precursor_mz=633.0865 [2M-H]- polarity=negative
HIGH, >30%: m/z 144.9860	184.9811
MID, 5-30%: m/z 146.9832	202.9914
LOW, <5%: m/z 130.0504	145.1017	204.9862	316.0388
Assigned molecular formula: C13H13ClFNO5
Interpreted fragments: 316.0388 C13H12ClFNO5-, 184.9811 C8H3ClFO2-, 144.9860 C6H3ClFO-
What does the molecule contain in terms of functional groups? carboxylic acid, amide, benzene ring, morpholine, aryl fluoride, aryl chloride
Structure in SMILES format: c1(F)ccc(OCC(=O)N2CCOCC2C(=O)O)cc1Cl
Instrument: Bruker timsTOF Pro 2
Collision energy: 60 eV
CCS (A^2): 234.5
